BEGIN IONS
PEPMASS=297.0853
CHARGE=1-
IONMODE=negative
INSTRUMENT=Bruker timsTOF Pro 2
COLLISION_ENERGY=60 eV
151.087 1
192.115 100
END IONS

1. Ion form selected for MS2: [M-H]-
2. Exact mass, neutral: 298.0922
3. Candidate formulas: C12H18N4OS2 (+1.3 ppm), C7H10F4N8O (+4.0 ppm), C10H9F3N8 (+7.9 ppm), C14H16F2N2OS (-8.6 ppm); 46 CHNOPSFCl formulas within 10 ppm
4. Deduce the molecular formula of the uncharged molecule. C12H18N4OS2
5. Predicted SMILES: CSc1nsc(NC(=O)N2CCC3CCCCC32)n1
